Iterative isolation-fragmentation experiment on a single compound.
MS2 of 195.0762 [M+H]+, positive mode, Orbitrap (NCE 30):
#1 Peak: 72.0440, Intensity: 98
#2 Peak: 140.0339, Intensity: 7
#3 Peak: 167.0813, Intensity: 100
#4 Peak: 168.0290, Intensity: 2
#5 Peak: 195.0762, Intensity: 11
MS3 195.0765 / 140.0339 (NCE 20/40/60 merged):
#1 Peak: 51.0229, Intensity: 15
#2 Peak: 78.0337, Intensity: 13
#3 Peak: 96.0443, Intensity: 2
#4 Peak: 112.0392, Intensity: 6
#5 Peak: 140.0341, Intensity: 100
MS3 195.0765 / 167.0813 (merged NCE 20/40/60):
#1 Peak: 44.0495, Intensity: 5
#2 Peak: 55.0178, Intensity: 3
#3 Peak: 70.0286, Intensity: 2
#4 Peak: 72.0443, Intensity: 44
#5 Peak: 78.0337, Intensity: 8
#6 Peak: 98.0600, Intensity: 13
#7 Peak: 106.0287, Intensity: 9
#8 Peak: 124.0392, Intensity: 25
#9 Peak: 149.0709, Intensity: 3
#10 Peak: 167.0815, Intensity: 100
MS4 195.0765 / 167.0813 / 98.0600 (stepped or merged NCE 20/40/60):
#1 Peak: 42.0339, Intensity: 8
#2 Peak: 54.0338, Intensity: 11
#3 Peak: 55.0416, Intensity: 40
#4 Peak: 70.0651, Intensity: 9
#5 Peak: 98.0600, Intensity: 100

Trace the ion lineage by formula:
C9H11N2O3+, minus C3H5N gives C6H6NO3+
C9H11N2O3+, minus CO gives C8H11N2O2+
- Composition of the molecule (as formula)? C9H10N2O3
- Structure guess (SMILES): CN(C)C(=O)c1ccc(C(=O)O)nc1
